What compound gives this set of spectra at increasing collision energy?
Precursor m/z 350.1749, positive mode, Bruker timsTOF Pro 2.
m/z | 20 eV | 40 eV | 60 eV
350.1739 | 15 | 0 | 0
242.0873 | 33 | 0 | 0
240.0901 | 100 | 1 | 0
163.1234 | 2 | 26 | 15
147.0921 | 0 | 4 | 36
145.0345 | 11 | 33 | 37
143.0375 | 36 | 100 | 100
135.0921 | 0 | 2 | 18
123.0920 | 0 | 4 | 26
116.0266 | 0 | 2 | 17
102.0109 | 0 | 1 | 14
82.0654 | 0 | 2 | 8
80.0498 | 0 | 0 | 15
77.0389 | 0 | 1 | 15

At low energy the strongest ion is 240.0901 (C11H15ClN3O+), but at high energy 143.0375 (C6H8ClN2+) outgrows it.
{"adduct": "[M+H]+", "fragments": "240.0901 C11H15ClN3O+; 163.1234 C10H15N2+; 147.0921 C9H11N2+; 143.0375 C6H8ClN2+; 135.0921 C8H11N2+; 123.0920 C7H11N2+; 80.0498 C5H6N+", "formula": "C17H24ClN5O", "smiles": "Cc1nn(CC(=O)N2CCCC2c2c(C)nn(C)c2C)c(C)c1Cl"}
